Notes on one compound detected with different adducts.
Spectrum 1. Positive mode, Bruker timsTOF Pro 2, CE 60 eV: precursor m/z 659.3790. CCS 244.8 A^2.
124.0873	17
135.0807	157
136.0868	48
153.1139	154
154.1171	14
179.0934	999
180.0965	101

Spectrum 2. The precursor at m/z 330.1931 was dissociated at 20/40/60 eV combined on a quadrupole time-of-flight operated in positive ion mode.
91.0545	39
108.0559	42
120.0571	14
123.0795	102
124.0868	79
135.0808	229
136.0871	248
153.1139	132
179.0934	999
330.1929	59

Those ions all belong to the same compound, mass 329.1859 from 659.3790 as [2M+H]+; 329.1858 from 330.1931 as [M+H]+.
1. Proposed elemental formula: C17H23N5O2
2. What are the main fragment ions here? from the [M+H]+ precursor, 179.0934 C8H11N4O+; 153.1139 C7H13N4+; 136.0871 C7H10N3+; 135.0808 C9H11O+; 123.0795 C8H11O+
3. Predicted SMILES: COc1ccc(CNC(=O)NCCc2nnc3n2CCC3)cc1C
